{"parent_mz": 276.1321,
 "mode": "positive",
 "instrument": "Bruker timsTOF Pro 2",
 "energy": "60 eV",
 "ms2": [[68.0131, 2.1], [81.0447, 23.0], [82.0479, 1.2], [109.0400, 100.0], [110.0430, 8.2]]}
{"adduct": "[M+H]+", "neutral_mass": "275.1245", "formula": "C12H16F3N3O", "precursor_ion": "C12H17F3N3O+", "fragments": "109.0400 C5H5N2O+, 81.0447 C4H5N2+", "rdbe": "5", "smiles": "C1CC(CC(F)(F)F)CN(C(=O)c2cn(C)cn2)C1"}
